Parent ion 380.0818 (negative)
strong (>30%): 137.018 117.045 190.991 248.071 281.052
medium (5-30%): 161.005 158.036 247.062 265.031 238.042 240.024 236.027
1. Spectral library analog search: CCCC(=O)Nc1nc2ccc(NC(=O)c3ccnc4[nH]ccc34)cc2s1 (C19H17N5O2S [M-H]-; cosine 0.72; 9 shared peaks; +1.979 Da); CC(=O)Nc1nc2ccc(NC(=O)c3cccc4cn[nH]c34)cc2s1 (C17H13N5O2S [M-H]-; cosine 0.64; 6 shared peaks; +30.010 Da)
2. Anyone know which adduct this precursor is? [M-H]-
3. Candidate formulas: C18H15N5O3S (-1.3 ppm), C16H17F5NO2P (-6.9 ppm), C13H21ClN3O6P (+9.0 ppm); 150 CHNOPSFCl formulas within 10 ppm
4. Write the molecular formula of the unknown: C18H15N5O3S
5. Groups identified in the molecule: amide, carbamate, benzene ring, pyridine, thiazole
6. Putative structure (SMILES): CCOC(=O)Nc1nc2ccc(NC(=O)c3ccnc4[nH]ccc34)cc2s1
7. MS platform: Bruker timsTOF Pro 2
8. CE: 60 eV
9. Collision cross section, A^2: 198.5
